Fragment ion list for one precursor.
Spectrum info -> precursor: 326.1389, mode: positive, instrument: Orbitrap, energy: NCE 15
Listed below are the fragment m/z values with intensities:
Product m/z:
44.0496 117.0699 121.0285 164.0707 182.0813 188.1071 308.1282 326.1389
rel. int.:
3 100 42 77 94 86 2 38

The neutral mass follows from [M+H]+ as 326.1389 - 1.0073 = 325.1316 Da.
With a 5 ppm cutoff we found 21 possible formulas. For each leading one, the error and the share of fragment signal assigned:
C19H19NO4 +0.7 ppm, 100%
C12H19N7O2S -1.4 ppm, 76%
C16H20FNO5 -2.9 ppm, 99%
C14H20ClN5O2 +3.3 ppm, 77%
C13H20N5O3P +3.8 ppm, 99%
Coverage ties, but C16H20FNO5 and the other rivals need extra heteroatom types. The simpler C19H19NO4 is right (+0.7 ppm; RDBE 11).
Subformula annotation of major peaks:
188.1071 C12H14NO+, loss of C7H6O3
182.0813 C9H12NO3+, loss of C10H8O
164.0707 C9H10NO2+, loss of C10H10O2
121.0285 C7H5O2+, loss of C12H15NO2
117.0699 C9H9+, loss of C10H11NO4
Match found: C19H19NO4 / O=C(O)c1ccc(OCCNC(=O)C2CCc3ccccc32)cc1
